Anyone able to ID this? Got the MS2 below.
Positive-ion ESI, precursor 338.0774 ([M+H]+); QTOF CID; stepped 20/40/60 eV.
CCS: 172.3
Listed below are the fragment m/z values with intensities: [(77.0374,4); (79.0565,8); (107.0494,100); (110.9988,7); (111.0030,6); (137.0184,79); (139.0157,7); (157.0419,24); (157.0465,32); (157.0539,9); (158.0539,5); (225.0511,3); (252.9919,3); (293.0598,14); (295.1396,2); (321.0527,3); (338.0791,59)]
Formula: C15H13F2N3O2S
Any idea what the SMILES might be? O=C(Cc1cn2ccsc2n1)NCc1ccc(OC(F)F)cc1
